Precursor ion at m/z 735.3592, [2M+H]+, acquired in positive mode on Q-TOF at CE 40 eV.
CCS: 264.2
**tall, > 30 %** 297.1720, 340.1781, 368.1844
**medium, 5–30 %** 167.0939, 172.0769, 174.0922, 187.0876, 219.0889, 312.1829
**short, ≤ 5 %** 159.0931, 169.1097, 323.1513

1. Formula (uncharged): C18H21N7O2
2. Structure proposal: C1(c2nc(=O)[nH][nH]2)CCCN(C(=O)c2cn(-c3ccccc3CC)nn2)C1
3. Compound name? 5-{1-[1-(2-ethylphenyl)-1H-1,2,3-triazole-4-carbonyl]piperidin-3-yl}-2,3-dihydro-1H-1,2,4-triazol-3-one
